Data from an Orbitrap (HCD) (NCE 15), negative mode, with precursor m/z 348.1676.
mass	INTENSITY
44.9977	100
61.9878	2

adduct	[M+HCOO]-
formula	C15H21N5O2
precursor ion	C16H22N5O4-
smiles	Cc1nccc(N2CCN(C(=O)C3CCCC(=O)N3)CC2)n1
